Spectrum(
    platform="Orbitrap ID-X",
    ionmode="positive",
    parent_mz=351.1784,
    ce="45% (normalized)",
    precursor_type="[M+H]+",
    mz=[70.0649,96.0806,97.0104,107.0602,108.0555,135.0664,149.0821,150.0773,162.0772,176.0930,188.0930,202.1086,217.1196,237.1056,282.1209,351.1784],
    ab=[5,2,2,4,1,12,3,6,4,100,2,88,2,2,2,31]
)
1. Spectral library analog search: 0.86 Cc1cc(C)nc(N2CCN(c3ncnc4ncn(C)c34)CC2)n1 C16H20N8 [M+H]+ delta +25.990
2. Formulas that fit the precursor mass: C8H19F5N10 (-0.9 ppm), C20H27FO2S (-1.3 ppm), C16H18N10 (-1.3 ppm), C23H26OS (+2.0 ppm), C15H22N6O4 (+2.5 ppm); 23 CHNOPSFCl formulas within 5 ppm
3. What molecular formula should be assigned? C16H18N10
4. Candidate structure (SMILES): Cc1nnc2ccc(N3CCN(c4ncnc5c4ncn5C)CC3)nn12
